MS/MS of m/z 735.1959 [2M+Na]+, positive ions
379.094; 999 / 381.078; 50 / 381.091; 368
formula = C18H17ClN4O2
precursor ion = C36H34Cl2N8NaO4+
groups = amide, aniline nitrogen, benzene ring, morpholine, pyrazole, aryl chloride
smiles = O=C(Nc1cccc(Cl)c1N1CCOCC1)c1cccc2cn[nH]c12
name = N-[3-chloro-2-(morpholin-4-yl)phenyl]-1H-indazole-7-carboxamide
instrument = Bruker timsTOF Pro 2
collision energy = stepped 20/40/60 eV
ccs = 259.4
